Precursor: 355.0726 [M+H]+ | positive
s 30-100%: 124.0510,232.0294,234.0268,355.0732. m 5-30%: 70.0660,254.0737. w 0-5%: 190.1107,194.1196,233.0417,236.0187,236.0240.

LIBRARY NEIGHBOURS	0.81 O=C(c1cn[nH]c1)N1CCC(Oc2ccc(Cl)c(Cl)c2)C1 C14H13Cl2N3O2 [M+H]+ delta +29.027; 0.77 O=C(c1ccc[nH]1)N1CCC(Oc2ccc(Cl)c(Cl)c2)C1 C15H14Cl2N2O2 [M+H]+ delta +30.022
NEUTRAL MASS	354.0650
FORMULA	C15H16Cl2N4O2
PRECURSOR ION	C15H17Cl2N4O2+
RDBE	9
SMILES	Cn1ccc(NC(=O)N2CCC(Oc3ccc(Cl)c(Cl)c3)C2)n1
INSTRUMENT	Bruker timsTOF Pro 2
COLLISION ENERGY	20 eV
CCS	186.2
